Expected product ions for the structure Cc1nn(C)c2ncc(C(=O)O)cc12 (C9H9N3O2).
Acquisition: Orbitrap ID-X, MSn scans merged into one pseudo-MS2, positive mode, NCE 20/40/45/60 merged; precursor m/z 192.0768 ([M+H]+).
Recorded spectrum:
m/z 51.0229, 4; 78.0337, 9; 80.0493, 5; 96.0443, 12; 107.0603, 7; 112.0392, 7; 123.0552, 4; 146.0713, 11 (C8H8N3+); 148.0869, 12 (C8H10N3+); 149.0584, 4 (C7H7N3O+); 164.0819, 55 (C8H10N3O+); 192.0768, 100 (C9H10N3O2+).
